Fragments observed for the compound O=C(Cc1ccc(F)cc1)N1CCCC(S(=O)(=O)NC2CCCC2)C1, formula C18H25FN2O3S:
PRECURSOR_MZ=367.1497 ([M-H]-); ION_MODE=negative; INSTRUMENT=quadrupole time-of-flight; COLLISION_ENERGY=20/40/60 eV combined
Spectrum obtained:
dominant (>30%): 148.043 [C5H10NO2S-] 231.118. intermediate (5-30%): 144.046 [C9H6NO-] 148.049 367.149 [C18H24FN2O3S-].
